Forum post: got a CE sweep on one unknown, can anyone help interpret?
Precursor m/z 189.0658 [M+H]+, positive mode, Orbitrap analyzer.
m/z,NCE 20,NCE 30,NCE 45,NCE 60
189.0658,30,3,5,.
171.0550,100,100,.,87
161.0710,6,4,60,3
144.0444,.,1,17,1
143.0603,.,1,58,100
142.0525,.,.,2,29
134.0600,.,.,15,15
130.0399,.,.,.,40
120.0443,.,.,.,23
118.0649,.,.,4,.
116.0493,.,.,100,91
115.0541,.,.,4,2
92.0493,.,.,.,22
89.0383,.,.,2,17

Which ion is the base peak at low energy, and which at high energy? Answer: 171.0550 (C10H7N2O+) and 143.0603 (C9H7N2+), respectively.
1. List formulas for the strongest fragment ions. 171.0550 C10H7N2O+, 161.0710 C9H9N2O+, 143.0603 C9H7N2+, 142.0525 C9H6N2+, 89.0383 C7H5+
2. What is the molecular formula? C10H8N2O2
3. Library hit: 2-(1H-imidazol-2-yl)benzoic acid
4. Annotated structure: n1cc[nH]c1-c1ccccc1C(=O)O
